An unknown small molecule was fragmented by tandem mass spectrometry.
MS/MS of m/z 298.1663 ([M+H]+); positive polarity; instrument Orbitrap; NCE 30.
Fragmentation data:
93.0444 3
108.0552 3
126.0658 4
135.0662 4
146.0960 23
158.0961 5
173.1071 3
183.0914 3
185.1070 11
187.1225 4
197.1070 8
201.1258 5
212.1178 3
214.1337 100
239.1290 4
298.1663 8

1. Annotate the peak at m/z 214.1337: C13H16N3+
2. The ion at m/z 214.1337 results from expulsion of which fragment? C3H4N2O
3. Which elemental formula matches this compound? C16H19N5O
4. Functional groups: aniline nitrogen, benzene ring, pyrazole
5. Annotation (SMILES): Cc1ccc(C)c(-n2ncc(NCc3noc(C)n3)c2C)c1
